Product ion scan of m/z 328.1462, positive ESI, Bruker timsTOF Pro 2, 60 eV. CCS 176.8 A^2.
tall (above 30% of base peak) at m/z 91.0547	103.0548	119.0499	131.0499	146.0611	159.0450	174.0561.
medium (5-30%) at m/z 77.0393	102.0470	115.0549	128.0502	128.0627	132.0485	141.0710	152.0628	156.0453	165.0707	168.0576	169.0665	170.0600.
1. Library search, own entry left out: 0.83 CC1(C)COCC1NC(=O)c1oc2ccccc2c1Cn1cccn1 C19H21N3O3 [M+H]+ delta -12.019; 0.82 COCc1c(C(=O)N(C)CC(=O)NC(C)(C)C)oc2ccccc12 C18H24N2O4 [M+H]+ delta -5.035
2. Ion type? [M+H]+
3. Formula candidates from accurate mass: C18H18FN3O2 (+1.9 ppm), C10H22FN5O4S (+3.9 ppm), C18H21N3OS (-4.9 ppm), C10H23ClFN7S (-5.8 ppm), C16H26NO2PS (-10.0 ppm); 42 CHNOPSFCl formulas within 10 ppm
4. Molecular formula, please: C18H18FN3O2
5. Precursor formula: C18H19FN3O2+
6. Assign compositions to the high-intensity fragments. 174.0561 C10H8NO2+, 159.0450 C10H7O2+, 115.0549 C6H8FO+, 103.0548 C8H7+, 91.0547 C7H7+
7. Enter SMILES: O=C(NCC1(CF)CC1)c1oc2ccccc2c1Cn1cccn1
